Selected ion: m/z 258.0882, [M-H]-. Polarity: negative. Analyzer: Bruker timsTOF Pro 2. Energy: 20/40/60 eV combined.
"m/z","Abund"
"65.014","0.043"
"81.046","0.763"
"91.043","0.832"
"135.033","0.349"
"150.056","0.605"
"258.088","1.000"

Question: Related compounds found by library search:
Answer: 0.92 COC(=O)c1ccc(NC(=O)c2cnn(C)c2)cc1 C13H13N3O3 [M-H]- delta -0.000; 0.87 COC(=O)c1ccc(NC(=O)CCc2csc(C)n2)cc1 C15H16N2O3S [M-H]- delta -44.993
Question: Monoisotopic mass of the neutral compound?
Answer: 259.0957
Question: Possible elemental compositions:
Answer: C13H13N3O3 (-0.8 ppm), C8H13F4N3O2 (+4.2 ppm), C11H18NO4P (-7.2 ppm), C9H9N9O (+9.5 ppm); 20 CHNOPSFCl formulas within 10 ppm
Question: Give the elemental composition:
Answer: C13H13N3O3
Question: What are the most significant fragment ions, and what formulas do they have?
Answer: 150.056 C8H8NO2-; 135.033 C7H5NO2-; 91.043 C6H5N-; 81.046 C4H5N2-; 65.014 C3HN2-
Question: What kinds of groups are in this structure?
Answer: ester; amide; methoxy; benzene ring; pyrazole
Question: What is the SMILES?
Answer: COC(=O)c1cccc(NC(=O)c2cnn(C)c2)c1
Question: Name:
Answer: methyl 3-(1-methyl-1H-pyrazole-4-amido)benzoate
